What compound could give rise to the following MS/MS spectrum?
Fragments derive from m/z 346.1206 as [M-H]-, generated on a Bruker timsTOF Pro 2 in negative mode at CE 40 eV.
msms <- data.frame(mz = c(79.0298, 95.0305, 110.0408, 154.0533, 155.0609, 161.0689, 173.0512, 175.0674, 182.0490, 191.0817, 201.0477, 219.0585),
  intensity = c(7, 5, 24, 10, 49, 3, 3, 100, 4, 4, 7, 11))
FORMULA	C17H18FN3O4
GROUPS	carboxylic acid, amide, benzene ring, morpholine, pyrazole, aryl fluoride
SMILES	Cc1c(C(=O)N2CCOC(CC(=O)O)C2)cnn1-c1ccccc1F
NAME	2-{4-[1-(2-fluorophenyl)-5-methyl-1H-pyrazole-4-carbonyl]morpholin-2-yl}acetic acid
